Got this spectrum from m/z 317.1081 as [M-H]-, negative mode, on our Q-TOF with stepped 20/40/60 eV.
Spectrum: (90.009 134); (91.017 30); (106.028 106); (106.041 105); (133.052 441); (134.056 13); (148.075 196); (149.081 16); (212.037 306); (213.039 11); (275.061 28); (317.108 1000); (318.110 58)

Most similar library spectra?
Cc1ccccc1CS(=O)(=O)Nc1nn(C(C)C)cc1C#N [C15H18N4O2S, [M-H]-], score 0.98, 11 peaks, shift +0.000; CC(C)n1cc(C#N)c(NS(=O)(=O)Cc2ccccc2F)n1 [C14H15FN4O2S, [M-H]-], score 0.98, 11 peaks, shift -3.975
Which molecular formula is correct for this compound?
C15H18N4O2S
Functional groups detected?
nitrile, sulfonamide, benzene ring, pyrazole
Output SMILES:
N#Cc1cn(C(C)C)nc1NS(=O)(=O)Cc1cccc(C)c1
